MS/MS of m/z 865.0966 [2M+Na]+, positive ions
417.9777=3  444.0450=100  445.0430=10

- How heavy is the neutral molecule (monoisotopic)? 421.0551
- What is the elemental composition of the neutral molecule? C20H17ClFNO4S
- Which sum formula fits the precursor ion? C40H34Cl2F2N2NaO8S2+
- Rings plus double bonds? 12
- Elucidated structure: Cc1c(CNC(=O)C2(S(=O)(=O)c3ccc(Cl)cc3)CC2)oc2ccc(F)cc12
- Which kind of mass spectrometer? Bruker timsTOF Pro 2
- Which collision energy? stepped 20/40/60 eV
- CCS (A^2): 258.2
